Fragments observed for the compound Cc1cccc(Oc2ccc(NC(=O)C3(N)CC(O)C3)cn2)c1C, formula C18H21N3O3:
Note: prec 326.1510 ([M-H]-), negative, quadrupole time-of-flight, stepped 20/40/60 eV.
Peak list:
strong (>30%): 108.033 [C5H4N2O-] 213.104 [C13H13N2O-] 281.131 [C17H17N2O2-] 282.126 [C16H16N3O2-] 309.125 [C18H17N2O3-] 326.152 [C18H20N3O3-]
medium (5-30%): 121.065 [C8H9O-] 132.045 135.019 [C6H3N2O2-] 176.059 [C9H8N2O2-]
weak (<5%): 112.040 [C5H6NO2-] 161.037 [C8H5N2O2-] 175.052 [C9H7N2O2-] 294.102 [C17H14N2O3-] 308.141 [C18H18N3O2-]
